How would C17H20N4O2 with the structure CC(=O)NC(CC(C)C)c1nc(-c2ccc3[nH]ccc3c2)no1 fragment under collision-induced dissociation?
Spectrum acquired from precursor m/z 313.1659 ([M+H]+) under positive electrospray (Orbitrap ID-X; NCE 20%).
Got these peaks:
intense, 30-100%: 128.107,86.096,158.071
moderate, 5-30%: 156.102
faint, 0-5%: 271.156
